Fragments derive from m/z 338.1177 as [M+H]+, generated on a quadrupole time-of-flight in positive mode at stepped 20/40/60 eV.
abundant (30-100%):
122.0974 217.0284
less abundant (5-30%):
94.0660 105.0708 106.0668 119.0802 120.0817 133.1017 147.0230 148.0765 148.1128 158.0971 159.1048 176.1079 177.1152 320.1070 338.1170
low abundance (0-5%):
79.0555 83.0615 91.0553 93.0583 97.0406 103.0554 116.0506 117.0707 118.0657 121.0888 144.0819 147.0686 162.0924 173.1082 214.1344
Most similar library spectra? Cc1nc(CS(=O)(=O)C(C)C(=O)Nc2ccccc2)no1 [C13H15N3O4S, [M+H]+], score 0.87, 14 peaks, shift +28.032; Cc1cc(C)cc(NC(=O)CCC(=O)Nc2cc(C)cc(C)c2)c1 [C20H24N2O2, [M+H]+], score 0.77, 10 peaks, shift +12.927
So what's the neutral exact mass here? 337.1096
Neutral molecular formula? C15H19N3O4S
Annotated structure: CCc1ccc(NC(=O)C(C)S(=O)(=O)Cc2noc(C)n2)cc1
Proposed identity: N-(4-ethylphenyl)-2-[(5-methyl-1,2,4-oxadiazol-3-yl)methanesulfonyl]propanamide
